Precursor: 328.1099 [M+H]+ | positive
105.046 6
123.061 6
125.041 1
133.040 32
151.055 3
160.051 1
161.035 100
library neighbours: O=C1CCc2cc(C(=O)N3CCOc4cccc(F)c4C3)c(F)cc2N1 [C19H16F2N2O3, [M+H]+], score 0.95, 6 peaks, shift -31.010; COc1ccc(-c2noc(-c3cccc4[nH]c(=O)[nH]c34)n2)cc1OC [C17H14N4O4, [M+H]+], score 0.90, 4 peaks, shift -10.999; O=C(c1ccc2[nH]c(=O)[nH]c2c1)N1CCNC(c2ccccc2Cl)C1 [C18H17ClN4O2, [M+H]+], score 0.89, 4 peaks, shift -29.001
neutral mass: 327.1019
candidate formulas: C17H14FN3O3 (+2.2 ppm), C9H18F5N3O2S (-4.2 ppm), C12H23ClNO5P (+7.3 ppm), C14H18FN3O3S (-8.2 ppm), C10H19FN3O6P (+9.4 ppm); 59 CHNOPSFCl formulas within 10 ppm
formula: C17H14FN3O3
smiles: O=C(c1ccc2[nH]c(=O)[nH]c2c1)N1CCOc2cccc(F)c2C1
instrument: Bruker timsTOF Pro 2
collision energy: 40 eV
ccs: 173.9
